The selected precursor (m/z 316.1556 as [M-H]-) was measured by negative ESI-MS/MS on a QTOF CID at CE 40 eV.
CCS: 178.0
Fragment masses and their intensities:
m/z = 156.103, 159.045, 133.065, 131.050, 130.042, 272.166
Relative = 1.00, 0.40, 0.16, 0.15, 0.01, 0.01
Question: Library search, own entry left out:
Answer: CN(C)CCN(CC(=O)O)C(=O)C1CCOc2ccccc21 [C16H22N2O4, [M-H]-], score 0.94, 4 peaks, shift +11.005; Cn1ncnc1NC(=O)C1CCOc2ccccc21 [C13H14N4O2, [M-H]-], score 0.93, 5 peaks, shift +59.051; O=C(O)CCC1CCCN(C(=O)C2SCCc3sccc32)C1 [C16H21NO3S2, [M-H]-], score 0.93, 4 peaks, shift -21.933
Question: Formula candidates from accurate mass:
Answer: C10H25ClFN5O3 (-0.4 ppm), C18H23NO4 (+0.5 ppm), C13H23F4NO3 (+4.6 ppm); 26 CHNOPSFCl formulas within 10 ppm
Question: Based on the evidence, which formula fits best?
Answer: C18H23NO4
Question: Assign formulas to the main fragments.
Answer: 159.045 C10H7O2-, 156.103 C8H14NO2-, 133.065 C9H9O-
Question: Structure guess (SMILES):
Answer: O=C(O)CCC1CCCN(C(=O)C2CCOc3ccccc32)C1
